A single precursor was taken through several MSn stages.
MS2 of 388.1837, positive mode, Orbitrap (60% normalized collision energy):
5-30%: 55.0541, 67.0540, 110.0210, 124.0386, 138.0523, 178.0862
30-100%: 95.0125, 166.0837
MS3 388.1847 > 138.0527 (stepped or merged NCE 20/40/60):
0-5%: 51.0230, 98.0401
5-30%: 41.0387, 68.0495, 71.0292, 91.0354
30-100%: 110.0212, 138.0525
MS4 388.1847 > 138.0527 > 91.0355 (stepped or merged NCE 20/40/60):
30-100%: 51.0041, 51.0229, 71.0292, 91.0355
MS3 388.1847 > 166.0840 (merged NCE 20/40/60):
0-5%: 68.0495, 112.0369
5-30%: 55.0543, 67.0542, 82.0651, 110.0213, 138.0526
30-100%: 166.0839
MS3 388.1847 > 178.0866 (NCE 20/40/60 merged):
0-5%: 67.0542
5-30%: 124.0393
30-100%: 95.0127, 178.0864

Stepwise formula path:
C18H25F3N3O3+ -(C13H18N2O3)-> C5H7F3N+ -(CH2FN)-> C4H5F2+
C18H25F3N3O3+ -(C11H14N2O3)-> C7H11F3N+
C18H25F3N3O3+ -(C8H13F3N2O)-> C10H12NO2+
ADDUCT	[M+H]+
FORMULA	C18H24F3N3O3
SMILES	O=C(NC1CCN(C(=O)c2ccco2)CC1)C1CCCN(CC(F)(F)F)C1
